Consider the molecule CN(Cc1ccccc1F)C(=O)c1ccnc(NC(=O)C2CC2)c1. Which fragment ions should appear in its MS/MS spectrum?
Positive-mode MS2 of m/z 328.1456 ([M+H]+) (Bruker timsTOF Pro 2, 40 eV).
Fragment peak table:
310.1361; 3 | 260.1205; 100 | 243.0938; 2 | 200.0513; 4 | 186.0721; 5 | 151.0743; 2 | 150.0667; 3 | 123.0556; 3 | 109.0454; 33 | 95.0605; 7 | 94.0531; 7
CCS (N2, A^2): 180.9
